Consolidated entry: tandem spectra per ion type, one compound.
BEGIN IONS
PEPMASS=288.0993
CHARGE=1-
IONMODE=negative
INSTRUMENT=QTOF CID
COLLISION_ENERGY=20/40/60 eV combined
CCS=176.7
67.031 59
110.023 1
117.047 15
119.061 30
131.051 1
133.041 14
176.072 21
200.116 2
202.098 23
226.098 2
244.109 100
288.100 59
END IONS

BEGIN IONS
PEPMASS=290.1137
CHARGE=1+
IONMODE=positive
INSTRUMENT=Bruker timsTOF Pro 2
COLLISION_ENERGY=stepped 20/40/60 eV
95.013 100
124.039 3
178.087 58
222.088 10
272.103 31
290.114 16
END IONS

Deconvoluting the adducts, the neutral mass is 289.1066 from 288.0993 as [M-H]-, 289.1064 from 290.1137 as [M+H]+.
Question: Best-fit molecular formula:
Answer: C14H15N3O4
Question: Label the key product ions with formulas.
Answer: from the [M-H]- precursor, 244.109 C13H14N3O2-, 202.098 C11H12N3O-, 176.072 C10H10NO2-, 119.061 C7H7N2-, 67.031 C3H3N2-
Question: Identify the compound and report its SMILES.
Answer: O=C(O)c1cnn(C2CCCN(C(=O)c3ccco3)C2)c1
